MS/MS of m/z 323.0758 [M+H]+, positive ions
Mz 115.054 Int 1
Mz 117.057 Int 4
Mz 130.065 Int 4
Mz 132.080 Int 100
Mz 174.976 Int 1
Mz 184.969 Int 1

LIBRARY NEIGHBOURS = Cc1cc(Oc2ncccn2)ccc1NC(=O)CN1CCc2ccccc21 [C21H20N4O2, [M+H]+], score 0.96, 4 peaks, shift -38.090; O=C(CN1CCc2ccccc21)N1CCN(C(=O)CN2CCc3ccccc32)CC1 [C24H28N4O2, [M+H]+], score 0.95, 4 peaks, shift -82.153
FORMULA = C16H13ClF2N2O
SMILES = O=C(NC1CCc2ncccc2C1)c1cc(F)c(Cl)cc1F
INSTRUMENT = Orbitrap ID-X
COLLISION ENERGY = 45% (normalized)
